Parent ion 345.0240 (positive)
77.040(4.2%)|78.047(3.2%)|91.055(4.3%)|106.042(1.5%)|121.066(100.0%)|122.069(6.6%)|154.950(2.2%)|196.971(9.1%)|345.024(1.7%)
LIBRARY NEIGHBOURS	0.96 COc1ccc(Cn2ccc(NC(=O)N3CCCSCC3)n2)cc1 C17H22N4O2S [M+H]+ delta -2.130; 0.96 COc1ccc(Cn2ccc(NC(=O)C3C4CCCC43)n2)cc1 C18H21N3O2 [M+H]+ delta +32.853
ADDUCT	[M+H]+
FORMULA	C16H13BrN2O2
GROUPS	methoxy; benzene ring; aryl bromide
SMILES	COc1ccc(Cc2nc(-c3ccc(Br)cc3)no2)cc1
NAME	3-(4-bromophenyl)-5-[(4-methoxyphenyl)methyl]-1,2,4-oxadiazole
INSTRUMENT	Bruker timsTOF Pro 2
COLLISION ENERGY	20/40/60 eV combined
CCS	174.2
